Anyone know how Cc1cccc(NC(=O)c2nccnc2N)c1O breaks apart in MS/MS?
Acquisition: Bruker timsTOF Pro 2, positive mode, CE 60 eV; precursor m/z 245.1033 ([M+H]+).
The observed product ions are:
strong (>30%): 94.040 [C4H4N3+]
medium (5-30%): 146.061 116.050 [C8H6N+] 107.051 [C7H7O+] 106.066 [C7H8N+] 96.056 [C4H6N3+] 89.040 [C7H5+] 77.039 [C6H5+] 67.030
weak (<5%): 173.071 168.057 [C10H6N3+] 157.063 145.077 91.048 81.046 [C4H5N2+] 79.056 [C6H7+]
